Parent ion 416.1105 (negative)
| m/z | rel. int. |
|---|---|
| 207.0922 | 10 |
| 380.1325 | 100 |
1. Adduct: [M+Cl]-
2. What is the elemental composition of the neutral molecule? C20H17F2N5O
3. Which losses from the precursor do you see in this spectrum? ClH (hydrogen chloride) to 380.1325
4. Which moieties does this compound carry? amide, benzene ring, imidazole, pyrazole
5. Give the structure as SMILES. Cn1ncc(NC(=O)C(c2ccccc2)n2cnc3ccccc32)c1C(F)F
6. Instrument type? Orbitrap ID-X
7. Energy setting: NCE 15
